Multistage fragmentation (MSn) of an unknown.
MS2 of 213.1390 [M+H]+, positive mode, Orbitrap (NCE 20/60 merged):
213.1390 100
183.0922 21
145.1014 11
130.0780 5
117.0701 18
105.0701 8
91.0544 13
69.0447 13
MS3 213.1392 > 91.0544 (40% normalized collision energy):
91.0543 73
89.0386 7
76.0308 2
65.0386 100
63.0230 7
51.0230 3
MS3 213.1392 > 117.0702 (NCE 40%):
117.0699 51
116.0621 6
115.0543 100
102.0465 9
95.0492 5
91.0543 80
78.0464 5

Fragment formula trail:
C14H17N2+ -(C7H10N2)-> C7H7+
C14H17N2+ -(C5H8N2)-> C9H9+
Q: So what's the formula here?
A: C14H16N2
Q: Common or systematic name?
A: Atipamezole
Q: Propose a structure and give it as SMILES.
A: CCC1(c2cnc[nH]2)Cc2ccccc2C1
